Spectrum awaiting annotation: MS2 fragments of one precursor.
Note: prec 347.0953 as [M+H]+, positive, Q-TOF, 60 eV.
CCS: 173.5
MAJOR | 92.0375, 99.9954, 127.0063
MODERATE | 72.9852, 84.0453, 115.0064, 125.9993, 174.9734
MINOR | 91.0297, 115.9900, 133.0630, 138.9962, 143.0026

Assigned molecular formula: C13H19ClN4O3S
Give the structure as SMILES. CC(C)(C)N1CC(NS(=O)(=O)c2cc(Cl)cnc2N)CC1=O
Compound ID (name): 2-amino-N-(1-tert-butyl-5-oxopyrrolidin-3-yl)-5-chloropyridine-3-sulfonamide
